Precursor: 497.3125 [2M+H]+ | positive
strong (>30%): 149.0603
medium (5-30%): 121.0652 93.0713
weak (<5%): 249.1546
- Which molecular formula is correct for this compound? C14H20N2O2
- Any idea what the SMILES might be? COc1cc(C(=O)N2CCC(N)CC2)ccc1C
- Instrument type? Bruker timsTOF Pro 2
- Which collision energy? 60 eV
- Collision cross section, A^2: 289.1
